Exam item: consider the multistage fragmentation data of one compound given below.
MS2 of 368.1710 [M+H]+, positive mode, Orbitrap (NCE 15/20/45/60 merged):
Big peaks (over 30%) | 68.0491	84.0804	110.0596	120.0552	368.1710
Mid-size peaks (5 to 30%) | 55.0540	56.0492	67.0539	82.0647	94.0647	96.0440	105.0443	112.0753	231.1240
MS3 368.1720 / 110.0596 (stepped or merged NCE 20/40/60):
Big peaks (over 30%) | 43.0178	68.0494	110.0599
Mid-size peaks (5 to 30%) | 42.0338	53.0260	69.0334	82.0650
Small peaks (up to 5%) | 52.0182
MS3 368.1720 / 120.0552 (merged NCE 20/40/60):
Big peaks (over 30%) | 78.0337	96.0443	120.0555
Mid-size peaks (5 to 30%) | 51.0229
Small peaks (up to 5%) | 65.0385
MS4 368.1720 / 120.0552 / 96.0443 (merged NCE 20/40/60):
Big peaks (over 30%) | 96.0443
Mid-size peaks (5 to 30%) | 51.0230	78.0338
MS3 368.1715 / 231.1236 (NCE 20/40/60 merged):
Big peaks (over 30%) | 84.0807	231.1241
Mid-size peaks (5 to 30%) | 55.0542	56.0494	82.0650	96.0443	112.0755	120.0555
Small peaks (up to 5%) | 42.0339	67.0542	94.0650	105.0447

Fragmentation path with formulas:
C19H22N5O3+, minus C13H14N4O2 gives C6H8NO+
C19H22N5O3+, minus C13H16N2O3 gives C6H6N3+
C19H22N5O3+, minus C7H7NO2 gives C12H15N4O+
FORMULA	C19H21N5O3
SMILES	c1cccnc1-c1noc(C2CCN(C(=O)Cc3c(C)noc3C)CC2)n1
